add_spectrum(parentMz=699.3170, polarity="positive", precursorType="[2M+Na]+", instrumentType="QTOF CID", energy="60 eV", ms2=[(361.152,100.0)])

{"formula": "C20H22N2O3", "precursor_ion": "C40H44N4NaO6+", "fragments": "361.152 C20H22N2NaO3+"}
